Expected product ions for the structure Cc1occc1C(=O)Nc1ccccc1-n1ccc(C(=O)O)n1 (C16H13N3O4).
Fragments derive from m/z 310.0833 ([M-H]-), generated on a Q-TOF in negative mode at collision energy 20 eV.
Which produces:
117.0458 (100), 148.0400 (34), 184.0517 (3), 197.0727 (6), 225.0660 (6), 266.0933 (88)
CCS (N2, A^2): 253.7
